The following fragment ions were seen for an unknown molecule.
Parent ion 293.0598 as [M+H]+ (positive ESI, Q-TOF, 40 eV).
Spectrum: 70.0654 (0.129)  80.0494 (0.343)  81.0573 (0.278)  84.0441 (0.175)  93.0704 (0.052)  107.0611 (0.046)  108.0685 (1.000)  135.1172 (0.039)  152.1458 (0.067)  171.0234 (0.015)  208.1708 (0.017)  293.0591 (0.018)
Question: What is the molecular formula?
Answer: C13H12N2O4S
Question: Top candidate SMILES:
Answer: Cc1cncc(NS(=O)(=O)c2ccc3c(c2)OCO3)c1
